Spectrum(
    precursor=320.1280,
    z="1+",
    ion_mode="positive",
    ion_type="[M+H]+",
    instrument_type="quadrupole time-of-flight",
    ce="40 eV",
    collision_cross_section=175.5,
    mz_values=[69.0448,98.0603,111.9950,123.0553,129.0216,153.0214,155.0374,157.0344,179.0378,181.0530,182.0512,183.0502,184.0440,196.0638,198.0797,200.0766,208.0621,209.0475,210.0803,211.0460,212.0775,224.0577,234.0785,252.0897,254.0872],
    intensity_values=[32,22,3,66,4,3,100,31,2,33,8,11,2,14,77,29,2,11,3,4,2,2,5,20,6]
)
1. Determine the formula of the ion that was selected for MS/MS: C15H19ClN5O+
2. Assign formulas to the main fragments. 252.0897 C12H15ClN3O+; 198.0797 C9H13ClN3+; 196.0638 C9H11ClN3+; 181.0530 C9H10ClN2+; 155.0374 C7H8ClN2+; 123.0553 C6H7N2O+; 98.0603 C5H8NO+; 69.0448 C3H5N2+
3. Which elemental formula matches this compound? C15H18ClN5O
4. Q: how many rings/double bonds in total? 9
5. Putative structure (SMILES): O=C(CCn1cccn1)N1CCN(c2ccc(Cl)cn2)CC1
